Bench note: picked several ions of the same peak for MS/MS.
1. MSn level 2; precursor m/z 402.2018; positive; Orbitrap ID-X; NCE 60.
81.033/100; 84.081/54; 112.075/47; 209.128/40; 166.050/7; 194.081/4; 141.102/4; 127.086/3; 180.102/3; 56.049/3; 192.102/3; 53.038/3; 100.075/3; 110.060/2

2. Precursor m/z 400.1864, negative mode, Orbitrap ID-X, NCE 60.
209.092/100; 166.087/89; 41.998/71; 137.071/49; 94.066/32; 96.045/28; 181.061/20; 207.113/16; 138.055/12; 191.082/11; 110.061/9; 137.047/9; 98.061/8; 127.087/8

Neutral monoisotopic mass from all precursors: 401.1945 from 402.2018 as [M+H]+, 401.1937 from 400.1864 as [M-H]-.
1. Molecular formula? C21H27N3O5
2. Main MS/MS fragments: from the [M-H]- precursor, 209.092 C10H13N2O3-; 166.087 C9H12NO2-; 137.071 C7H9N2O-; 94.066 C6H8N-; 41.998 CNO-
3. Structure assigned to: ETHYL 5-(3-{[(FURAN-2-YL)METHYL]CARBAMOYL}PIPERIDINE-1-CARBONYL)-2,4-DIMETHYL-1H-PYRROLE-3-CARBOXYLATE
4. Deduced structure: CCOC(=O)c1c(C)[nH]c(C(=O)N2CCCC(C(=O)NCc3ccco3)C2)c1C
